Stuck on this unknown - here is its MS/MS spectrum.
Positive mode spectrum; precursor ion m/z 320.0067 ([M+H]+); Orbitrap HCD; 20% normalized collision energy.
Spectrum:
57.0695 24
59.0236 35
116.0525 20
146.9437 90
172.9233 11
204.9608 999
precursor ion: C10H15BrN3O2S+
diagnostic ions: 57.0695 = butyl cation
formula: C10H14BrN3O2S
smiles: CC(C)CNC(=S)NNC(=O)c1ccc(Br)o1
name: 2-(5-bromo-2-furoyl)-N-isobutylhydrazinecarbothioamide
